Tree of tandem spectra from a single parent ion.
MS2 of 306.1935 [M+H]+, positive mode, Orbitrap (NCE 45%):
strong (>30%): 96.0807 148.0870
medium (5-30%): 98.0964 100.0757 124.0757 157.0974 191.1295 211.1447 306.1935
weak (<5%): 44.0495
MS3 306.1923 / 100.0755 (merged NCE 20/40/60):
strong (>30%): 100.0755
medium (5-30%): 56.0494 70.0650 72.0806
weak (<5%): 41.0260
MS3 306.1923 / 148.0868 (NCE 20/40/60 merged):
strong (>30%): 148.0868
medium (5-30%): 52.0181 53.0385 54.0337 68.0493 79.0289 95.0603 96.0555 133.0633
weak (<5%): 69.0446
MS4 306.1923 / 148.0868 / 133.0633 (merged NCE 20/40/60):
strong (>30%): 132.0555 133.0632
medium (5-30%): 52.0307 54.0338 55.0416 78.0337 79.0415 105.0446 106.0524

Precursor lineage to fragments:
C15H24N5O2+, minus C10H14N4O gives C5H10NO+
C15H24N5O2+, minus C7H14N2O2 gives C8H10N3+, minus CH3 gives C7H7N3+
1. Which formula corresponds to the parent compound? C15H23N5O2
2. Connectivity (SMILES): O=C(CN1CCC(Nc2ccncn2)CC1)N1CCOCC1
